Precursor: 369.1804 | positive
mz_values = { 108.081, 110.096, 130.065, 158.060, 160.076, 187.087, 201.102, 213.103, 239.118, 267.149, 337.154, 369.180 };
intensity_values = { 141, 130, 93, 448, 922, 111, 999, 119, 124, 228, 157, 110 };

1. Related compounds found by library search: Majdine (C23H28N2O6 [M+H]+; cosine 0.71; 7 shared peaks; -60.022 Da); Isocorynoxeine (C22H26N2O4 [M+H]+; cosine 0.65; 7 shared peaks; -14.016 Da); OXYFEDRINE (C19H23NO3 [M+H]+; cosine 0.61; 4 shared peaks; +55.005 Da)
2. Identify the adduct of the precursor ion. [M+H]+
3. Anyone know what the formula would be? C21H24N2O4
4. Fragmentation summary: 337.154 C20H21N2O3+, 267.149 C17H19N2O+, 239.118 C15H15N2O+, 201.102 C12H13N2O+, 160.076 C10H10NO+, 158.060 C10H8NO+, 110.096 C7H12N+, 108.081 C7H10N+
5. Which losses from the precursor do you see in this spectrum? CH4O (methanol) to 337.154
6. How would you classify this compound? Organoheterocyclic compounds > Indolizidines
7. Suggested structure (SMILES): COC(=O)C1=COC(C)C2CN3CCC4(C(=O)Nc5ccccc54)C3CC12
8. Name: Uncarine A
9. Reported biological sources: Uncaria tomentosa, Mitragyna speciosa, Mitragyna parvifolia, among others
10. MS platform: Orbitrap ID-X
11. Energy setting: 45% (normalized)
